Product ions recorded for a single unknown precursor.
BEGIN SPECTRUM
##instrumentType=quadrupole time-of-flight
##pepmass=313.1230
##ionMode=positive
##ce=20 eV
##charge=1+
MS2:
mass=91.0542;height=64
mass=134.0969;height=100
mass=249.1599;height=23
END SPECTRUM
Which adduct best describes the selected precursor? [M+H]+
Molecule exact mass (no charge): 312.1144
Assign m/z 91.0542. C7H7+
Q: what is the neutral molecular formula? C14H20N2O4S
Name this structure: N-[1-(morpholin-4-yl)-1-oxopropan-2-yl]-1-phenylmethanesulfonamide
Deduced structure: CC(NS(=O)(=O)Cc1ccccc1)C(=O)N1CCOCC1
